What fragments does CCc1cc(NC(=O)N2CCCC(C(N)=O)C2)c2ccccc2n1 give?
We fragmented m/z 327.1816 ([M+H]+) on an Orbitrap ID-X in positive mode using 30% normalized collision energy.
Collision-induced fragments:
129.102 = 16
167.118 = 4
199.086 = 100
